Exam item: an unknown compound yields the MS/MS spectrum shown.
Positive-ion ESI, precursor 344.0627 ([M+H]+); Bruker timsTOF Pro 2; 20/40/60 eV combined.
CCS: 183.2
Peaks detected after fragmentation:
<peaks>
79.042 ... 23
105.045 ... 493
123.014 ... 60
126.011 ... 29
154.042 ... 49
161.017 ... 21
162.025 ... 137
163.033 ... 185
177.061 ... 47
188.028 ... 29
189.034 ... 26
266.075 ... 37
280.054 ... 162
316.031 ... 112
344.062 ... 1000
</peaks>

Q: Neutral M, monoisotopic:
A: 343.0546
Q: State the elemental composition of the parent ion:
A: C17H15ClN3OS+
Q: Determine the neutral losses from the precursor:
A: C2H4 (ethylene) to 316.031
Q: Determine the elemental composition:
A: C17H14ClN3OS
Q: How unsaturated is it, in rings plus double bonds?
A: 12
Q: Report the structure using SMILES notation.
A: CCN(C(=O)c1cnc(-c2ccncc2)s1)c1ccccc1Cl
Q: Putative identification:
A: N-(2-chlorophenyl)-N-ethyl-2-(pyridin-4-yl)-1,3-thiazole-5-carboxamide
